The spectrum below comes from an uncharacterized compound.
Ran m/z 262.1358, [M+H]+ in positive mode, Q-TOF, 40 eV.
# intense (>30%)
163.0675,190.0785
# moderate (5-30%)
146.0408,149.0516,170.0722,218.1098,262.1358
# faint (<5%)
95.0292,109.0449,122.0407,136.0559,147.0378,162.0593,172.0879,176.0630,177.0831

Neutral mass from [M+H]+: 262.1358 - 1.0073 = 261.1285 Da.
Taking C14H16FN3O from the 13 candidates at 10 ppm (+3.0 ppm error, RDBE 8).
Observed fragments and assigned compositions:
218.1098 C12H13FN3+, loss of C2H4O
190.0785 C10H9FN3+, loss of C4H8O
176.0630 C9H7FN3+, loss of C5H10O
149.0516 C8H6FN2+, loss of C6H11NO
147.0378 C8H4FN2+, loss of C6H13NO
Each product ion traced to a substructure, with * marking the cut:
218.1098 *N(CC(*)(C)C)c1ncnc2cccc(F)c12
149.0516 *c1ncnc2cccc(F)c12
147.0378 *c1ncnc2cccc(F)c12
Hence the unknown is CC1(C)CN(c2ncnc3cccc(F)c23)CCO1, corresponding to C14H16FN3O.
